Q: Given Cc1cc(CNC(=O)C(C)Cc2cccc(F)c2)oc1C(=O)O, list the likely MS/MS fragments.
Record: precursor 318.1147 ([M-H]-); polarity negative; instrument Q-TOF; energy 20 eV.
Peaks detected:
strong (>30%): 274.1257 180.0828
medium (5-30%): 254.1192
weak (<5%): 205.0875
Ion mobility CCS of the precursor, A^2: 181.4
